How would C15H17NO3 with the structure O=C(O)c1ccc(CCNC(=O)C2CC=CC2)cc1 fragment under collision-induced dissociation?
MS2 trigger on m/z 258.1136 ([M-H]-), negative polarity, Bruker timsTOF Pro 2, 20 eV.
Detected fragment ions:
strong (>30%): 214.1239 258.1140
medium (5-30%): 91.0558 110.0611 135.0445 174.0925
Collision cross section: 171.3
